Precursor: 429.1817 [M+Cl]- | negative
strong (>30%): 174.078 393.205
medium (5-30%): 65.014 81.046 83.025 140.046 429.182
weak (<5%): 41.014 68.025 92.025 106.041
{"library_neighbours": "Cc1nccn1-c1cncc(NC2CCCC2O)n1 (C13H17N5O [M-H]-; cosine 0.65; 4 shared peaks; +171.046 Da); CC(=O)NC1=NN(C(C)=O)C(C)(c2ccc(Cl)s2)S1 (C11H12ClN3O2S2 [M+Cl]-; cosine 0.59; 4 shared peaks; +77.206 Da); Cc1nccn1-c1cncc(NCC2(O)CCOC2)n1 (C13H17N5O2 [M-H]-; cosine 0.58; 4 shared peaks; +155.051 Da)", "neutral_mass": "394.2117", "formula": "C21H26N6O2", "fragments": "393.205 C21H25N6O2-; 174.078 C8H8N5-; 83.025 C3H3N2O-; 81.046 C4H5N2-; 65.014 C3HN2-", "smiles": "C(CCC)Oc1ccc(C(=O)NCCNc2cc(-n3ccnc3C)ncn2)cc1", "instrument": "Orbitrap ID-X, MSn scans merged into one pseudo-MS2", "collision_energy": "merged NCE 20/30/40/60"}
